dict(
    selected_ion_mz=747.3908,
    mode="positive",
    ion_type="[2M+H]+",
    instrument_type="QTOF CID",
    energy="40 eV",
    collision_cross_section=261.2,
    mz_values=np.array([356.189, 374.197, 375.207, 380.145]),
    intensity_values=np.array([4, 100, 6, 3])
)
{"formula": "C19H24FN5O2"}
